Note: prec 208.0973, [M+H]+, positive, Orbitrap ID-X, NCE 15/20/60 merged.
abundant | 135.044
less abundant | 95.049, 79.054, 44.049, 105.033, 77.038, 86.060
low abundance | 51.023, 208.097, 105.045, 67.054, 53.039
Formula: C11H13NO3
Groups: amide, benzene ring
Smiles: C(c1ccc2c(c1)OCO2)N(C)C(C)=O
